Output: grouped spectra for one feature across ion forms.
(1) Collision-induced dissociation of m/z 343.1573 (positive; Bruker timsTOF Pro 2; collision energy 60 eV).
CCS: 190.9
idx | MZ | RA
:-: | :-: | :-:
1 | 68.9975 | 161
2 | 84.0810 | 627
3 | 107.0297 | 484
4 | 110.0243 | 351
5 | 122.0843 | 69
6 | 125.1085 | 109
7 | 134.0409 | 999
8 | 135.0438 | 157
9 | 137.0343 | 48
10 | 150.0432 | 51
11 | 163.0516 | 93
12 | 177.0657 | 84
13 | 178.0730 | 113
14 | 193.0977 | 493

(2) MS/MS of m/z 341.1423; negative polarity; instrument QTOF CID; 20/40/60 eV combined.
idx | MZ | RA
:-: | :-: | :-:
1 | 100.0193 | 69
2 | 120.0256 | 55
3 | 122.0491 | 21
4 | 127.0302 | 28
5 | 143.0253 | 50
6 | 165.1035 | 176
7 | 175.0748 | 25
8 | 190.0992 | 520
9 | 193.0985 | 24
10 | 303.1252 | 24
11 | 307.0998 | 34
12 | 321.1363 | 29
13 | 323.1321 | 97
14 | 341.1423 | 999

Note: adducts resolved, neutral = 342.1500 from 343.1573 as [M+H]+, 342.1496 from 341.1423 as [M-H]-.
What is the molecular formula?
C18H19FN4O2
What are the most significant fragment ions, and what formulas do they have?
from the [M-H]- precursor, 323.1321 C18H16FN4O-, 190.0992 C10H12N3O-, 165.1035 C9H13N2O-, 120.0256 C7H3FN-, 100.0193 C7H2N-
Enter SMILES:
Cc1nc(C(C)(C)C)[nH]c(=O)c1C(=O)NCc1ccc(C#N)cc1F
What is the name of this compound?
2-tert-butyl-N-[(4-cyano-2-fluorophenyl)methyl]-4-methyl-6-oxo-1,6-dihydropyrimidine-5-carboxamide
